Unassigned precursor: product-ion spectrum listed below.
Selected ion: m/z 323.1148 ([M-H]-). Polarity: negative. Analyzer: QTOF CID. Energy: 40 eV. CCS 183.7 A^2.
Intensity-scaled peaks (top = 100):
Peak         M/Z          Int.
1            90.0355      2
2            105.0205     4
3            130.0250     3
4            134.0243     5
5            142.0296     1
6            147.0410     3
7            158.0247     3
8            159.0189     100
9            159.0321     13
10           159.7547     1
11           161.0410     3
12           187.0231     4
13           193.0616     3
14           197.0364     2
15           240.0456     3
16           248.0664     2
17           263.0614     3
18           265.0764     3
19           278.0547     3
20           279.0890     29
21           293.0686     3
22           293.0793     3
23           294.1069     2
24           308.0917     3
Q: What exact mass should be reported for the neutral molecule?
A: 324.1222
Q: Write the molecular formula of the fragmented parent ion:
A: C17H15N4O3-
Q: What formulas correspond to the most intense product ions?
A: 279.0890 C15H11N4O2-; 159.0189 C8H3N2O2-; 147.0410 C7H5N3O-; 134.0243 C7H4NO2-
Q: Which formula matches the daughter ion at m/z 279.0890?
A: C15H11N4O2-
Q: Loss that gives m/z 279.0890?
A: C2H4O
Q: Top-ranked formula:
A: C17H16N4O3
Q: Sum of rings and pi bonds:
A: 12
Q: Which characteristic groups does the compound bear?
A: methoxy, nitrile, benzene ring, pyrazole
Q: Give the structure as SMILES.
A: COc1cc(C#N)ccc1OCc1cc(-c2cnn(C)c2C)no1
